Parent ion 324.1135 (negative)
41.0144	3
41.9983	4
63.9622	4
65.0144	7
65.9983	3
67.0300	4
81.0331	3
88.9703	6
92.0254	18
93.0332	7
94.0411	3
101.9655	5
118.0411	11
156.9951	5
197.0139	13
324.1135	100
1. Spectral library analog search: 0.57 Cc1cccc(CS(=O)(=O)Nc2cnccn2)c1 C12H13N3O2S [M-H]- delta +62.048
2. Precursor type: [M-H]-
3. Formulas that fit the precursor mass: C13H19N5O3S (-0.3 ppm), C11H21FN3O5P (+1.5 ppm), C16H15F4N3 (+1.7 ppm); 20 CHNOPSFCl formulas within 5 ppm
4. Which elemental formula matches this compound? C13H19N5O3S
5. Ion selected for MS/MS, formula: C13H18N5O3S-
6. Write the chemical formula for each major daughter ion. 156.9951 C4H3N3O2S-, 93.0332 C4H3N3-, 92.0254 C4H2N3-, 81.0331 C3H3N3-, 67.0300 C3H3N2-, 65.9983 C3NO-, 65.0144 C3HN2-, 63.9622 O2S-
7. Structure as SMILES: n1cc(S(=O)(=O)Nc2ccnn2CC)c2n1CC(C)(C)CO2
8. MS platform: Orbitrap ID-X, MSn scans merged into one pseudo-MS2
9. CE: NCE 20/40/45/60 merged
